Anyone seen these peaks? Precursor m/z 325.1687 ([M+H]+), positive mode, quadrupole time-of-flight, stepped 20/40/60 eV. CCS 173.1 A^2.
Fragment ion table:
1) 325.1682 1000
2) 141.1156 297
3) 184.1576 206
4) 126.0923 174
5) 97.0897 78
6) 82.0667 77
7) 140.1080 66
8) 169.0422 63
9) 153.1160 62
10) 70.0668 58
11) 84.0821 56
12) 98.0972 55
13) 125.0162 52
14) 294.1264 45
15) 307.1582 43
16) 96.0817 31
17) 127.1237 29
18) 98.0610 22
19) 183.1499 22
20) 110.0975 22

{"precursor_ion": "C17H26ClN2O2+", "fragments": "184.1576 C10H20N2O+; 169.0422 C9H10ClO+; 153.1160 C9H15NO+; 141.1156 C8H15NO+; 140.1080 C8H14NO+; 126.0923 C7H12NO+; 97.0897 C6H11N+; 82.0667 C5H8N+", "formula": "C17H25ClN2O2", "rdbe": "6", "groups": "amide; secondary amine; benzene ring; piperidine; aryl chloride", "smiles": "CNCC1CCCN(C(=O)C(C)Oc2ccc(Cl)cc2C)C1"}
